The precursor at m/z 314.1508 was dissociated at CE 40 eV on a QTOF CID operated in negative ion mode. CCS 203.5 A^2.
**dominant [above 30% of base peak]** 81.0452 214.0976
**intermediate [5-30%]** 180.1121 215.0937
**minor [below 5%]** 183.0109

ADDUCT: [M-H]-
FORMULA: C17H21N3O3
PRECURSOR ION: C17H20N3O3-
SMILES: Cc1nn(C(C)(C)C)cc1C(=O)NCc1ccc(C(=O)O)cc1
